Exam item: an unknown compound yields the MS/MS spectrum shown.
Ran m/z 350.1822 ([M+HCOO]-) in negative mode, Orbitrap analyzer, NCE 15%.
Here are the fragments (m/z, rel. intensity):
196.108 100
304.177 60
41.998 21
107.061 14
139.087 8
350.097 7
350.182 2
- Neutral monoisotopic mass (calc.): 305.1852
- Major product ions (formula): 304.177 C15H22N5O2-; 196.108 C9H14N3O2-; 41.998 CNO-
- List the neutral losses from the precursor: CH2O2 (formic acid from the adduct) to 304.177
- State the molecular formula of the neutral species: C15H23N5O2
- Substructure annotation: amide; tertiary amine; urea; pyridine; piperidine
- Output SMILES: CNC(=O)CN1CCC(NC(=O)Nc2ccnc(C)c2)CC1
